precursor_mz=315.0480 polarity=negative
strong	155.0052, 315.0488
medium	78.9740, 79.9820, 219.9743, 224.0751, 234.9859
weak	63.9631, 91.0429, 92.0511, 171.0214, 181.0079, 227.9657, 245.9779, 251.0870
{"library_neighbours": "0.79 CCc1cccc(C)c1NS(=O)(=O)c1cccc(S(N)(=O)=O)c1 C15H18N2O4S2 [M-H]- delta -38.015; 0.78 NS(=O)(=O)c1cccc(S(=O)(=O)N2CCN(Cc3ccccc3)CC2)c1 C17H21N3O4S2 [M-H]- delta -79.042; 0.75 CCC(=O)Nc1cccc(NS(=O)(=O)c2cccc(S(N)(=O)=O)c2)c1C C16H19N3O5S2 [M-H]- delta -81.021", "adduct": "[M-H]-", "formula": "C12H16N2O4S2", "precursor_ion": "C12H15N2O4S2-", "rdbe": "6", "groups": "sulfonamide; benzene ring", "smiles": "S(=O)(=O)(c1cccc(S(N)(=O)=O)c1)N1CC=C(C)CC1", "instrument": "Bruker timsTOF Pro 2", "collision_energy": "stepped 20/40/60 eV", "ccs": "166.5"}
